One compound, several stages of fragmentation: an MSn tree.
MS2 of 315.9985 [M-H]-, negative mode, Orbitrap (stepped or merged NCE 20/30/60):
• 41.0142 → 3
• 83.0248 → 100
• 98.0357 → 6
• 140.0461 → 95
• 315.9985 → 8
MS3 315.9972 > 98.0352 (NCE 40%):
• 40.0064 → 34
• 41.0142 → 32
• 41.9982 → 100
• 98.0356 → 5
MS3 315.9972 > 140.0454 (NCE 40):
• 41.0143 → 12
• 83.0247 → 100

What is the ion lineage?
C11H11ClN3O2S2- -(C8H7ClOS2)-> C3H4N3O-
{"formula": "C11H12ClN3O2S2", "smiles": "c1cc(Cl)sc1C1(C)SC(NC(C)=O)=NN1C(C)=O"}
